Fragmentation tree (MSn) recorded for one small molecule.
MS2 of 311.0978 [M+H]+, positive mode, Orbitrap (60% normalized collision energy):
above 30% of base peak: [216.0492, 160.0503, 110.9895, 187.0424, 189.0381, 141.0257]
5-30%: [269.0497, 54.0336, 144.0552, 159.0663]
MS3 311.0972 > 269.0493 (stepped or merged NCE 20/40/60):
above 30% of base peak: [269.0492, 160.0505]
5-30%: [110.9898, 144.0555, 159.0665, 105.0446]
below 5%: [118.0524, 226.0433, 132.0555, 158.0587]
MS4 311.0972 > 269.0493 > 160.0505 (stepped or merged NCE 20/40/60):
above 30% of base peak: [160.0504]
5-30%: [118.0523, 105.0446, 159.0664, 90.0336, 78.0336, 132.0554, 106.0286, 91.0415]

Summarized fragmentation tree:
C11H10F3N8+ -(C3H6)-> C8H4F3N8+
formula	C11H9F3N8
smiles	FC(F)(F)c1nnc2ccc(N3CC(n4nccn4)C3)nn12
